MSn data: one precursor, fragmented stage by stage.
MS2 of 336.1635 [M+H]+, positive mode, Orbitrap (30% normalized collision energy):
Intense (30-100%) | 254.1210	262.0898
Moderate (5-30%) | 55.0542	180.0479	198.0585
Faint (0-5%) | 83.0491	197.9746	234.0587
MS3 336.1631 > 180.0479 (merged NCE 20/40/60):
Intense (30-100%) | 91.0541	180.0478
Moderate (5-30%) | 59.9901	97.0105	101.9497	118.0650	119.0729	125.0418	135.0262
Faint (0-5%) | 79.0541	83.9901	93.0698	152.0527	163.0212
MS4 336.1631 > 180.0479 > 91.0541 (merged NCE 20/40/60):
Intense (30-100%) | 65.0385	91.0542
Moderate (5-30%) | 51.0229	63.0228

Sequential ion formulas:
C18H26NO3S+ -(C9H16O2)-> C9H10NOS+
Top-ranked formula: C18H25NO3S
Q: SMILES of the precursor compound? CCCCOC(=O)c1c(NC(=O)C2CCC2)sc2c1CCCC2
